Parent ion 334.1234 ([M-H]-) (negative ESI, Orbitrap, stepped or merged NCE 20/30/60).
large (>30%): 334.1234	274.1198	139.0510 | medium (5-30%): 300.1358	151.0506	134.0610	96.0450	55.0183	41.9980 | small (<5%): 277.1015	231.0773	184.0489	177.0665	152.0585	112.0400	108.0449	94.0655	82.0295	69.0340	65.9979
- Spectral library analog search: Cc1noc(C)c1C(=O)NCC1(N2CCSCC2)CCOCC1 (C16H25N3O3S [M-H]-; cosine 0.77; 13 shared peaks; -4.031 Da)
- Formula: C16H21N3O3S
- Formula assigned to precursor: C16H20N3O3S-
- Structure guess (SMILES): Cc1noc(C)c1C(=O)NCC(c1ccoc1)N1CCSCC1
